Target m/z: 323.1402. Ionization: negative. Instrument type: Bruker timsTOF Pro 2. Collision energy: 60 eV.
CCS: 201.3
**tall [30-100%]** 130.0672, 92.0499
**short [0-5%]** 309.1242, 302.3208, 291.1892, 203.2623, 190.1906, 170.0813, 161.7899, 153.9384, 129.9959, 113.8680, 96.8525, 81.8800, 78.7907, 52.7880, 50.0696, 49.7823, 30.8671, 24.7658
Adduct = [M-H]-
Neutral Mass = 324.1474
Formula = C19H20N2O3
Groups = carboxylic acid, amide, benzene ring, pyridine
Smiles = c1(CN(Cc2cccc(C)c2)C(=O)C2CC2C(=O)O)ccccn1
